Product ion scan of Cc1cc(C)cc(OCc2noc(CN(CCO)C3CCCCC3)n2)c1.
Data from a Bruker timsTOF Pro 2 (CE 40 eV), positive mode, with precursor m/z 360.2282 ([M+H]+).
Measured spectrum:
156.139;100
74.061;23
83.086;10
CCS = 185.9
